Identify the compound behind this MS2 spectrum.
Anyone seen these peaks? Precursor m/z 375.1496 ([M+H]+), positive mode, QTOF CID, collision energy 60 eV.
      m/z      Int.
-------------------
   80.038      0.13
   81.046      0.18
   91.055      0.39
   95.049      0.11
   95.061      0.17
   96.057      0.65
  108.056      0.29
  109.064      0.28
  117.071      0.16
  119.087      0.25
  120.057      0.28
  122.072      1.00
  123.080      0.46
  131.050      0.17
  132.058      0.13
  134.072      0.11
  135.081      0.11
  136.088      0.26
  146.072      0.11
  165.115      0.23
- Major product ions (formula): 122.072 C6H8N3+, 96.057 C4H6N3+, 91.055 C7H7+
- What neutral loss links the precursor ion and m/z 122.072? C12H15NO3S
- Which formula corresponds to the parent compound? C18H22N4O3S
- Calc. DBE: 10
- Contained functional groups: aniline nitrogen; sulfonamide; benzene ring; piperazine
- Any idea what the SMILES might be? CC1(C)Cc2cccc(S(=O)(=O)N3CCN(c4cnccn4)CC3)c2O1
- Identified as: 2-{4-[(2,2-dimethyl-2,3-dihydro-1-benzofuran-7-yl)sulfonyl]piperazin-1-yl}pyrazine
